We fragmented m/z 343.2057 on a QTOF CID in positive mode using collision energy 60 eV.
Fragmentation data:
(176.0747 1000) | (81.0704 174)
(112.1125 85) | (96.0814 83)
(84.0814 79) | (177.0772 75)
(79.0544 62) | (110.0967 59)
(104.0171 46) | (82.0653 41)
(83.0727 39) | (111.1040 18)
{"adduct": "[M+H]+", "neutral_mass": "342.1977", "formula": "C17H30N2O3S", "smiles": "CC(NC(=O)CN1CCS(=O)(=O)C(C)(C)C1)C1CC2CCC1C2"}
